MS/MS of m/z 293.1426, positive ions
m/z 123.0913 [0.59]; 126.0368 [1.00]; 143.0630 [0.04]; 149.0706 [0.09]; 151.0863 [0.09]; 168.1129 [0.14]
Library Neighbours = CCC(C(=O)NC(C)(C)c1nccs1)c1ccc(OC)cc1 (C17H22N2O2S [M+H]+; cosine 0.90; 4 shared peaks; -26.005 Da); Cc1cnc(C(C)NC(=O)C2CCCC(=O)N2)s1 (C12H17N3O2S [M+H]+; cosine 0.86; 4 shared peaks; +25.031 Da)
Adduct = [M+H]+
Formula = C14H20N4OS
Fragments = 168.1129 C8H14N3O+; 151.0863 C8H11N2O+; 149.0706 C8H9N2O+; 143.0630 C6H11N2S+; 126.0368 C6H8NS+; 123.0913 C7H11N2+
Groups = amide, pyrazole, thiazole
Smiles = Cc1csc(C(C)NC(=O)Cc2c(C)nn(C)c2C)n1
Instrument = Orbitrap ID-X
Collision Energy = NCE 30
